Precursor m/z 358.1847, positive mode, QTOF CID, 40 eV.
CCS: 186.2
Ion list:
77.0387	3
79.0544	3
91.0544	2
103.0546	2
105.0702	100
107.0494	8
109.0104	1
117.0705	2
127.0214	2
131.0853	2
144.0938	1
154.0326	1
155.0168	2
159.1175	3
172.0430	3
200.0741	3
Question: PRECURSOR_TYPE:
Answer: [M+H]+
Question: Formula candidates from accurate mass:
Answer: C15H33Cl2N3S (+0.6 ppm), C16H30F3NS2 (+0.7 ppm), C21H27NO2S (+3.3 ppm), C14H27F3N3O2P (-5.2 ppm), C14H28FNO8 (-6.9 ppm); 48 CHNOPSFCl formulas within 10 ppm
Question: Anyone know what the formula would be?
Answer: C21H27NO2S
Question: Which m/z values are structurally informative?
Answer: 77.0387 = phenyl
Question: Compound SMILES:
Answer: CCS(=O)(=O)c1ccc(CNC(Cc2ccccc2C)C2CC2)cc1
